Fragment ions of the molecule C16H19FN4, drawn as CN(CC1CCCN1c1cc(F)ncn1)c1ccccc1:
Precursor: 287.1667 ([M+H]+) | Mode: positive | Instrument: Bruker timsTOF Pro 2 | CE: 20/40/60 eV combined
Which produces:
strong (>30%): 180.094 [C9H11FN3+]
medium (5-30%): 287.167 [C16H20FN4+] 152.062 [C7H7FN3+] 138.047 [C6H5FN3+] 126.047 [C5H5FN3+]
weak (<5%): 97.020 [C4H2FN2+]
